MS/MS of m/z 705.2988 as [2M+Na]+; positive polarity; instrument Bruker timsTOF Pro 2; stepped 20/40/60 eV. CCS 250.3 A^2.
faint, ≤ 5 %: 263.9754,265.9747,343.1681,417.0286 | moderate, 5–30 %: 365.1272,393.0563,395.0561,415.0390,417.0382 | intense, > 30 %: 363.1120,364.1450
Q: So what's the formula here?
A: C16H21F2N3O3
Q: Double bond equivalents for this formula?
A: 7
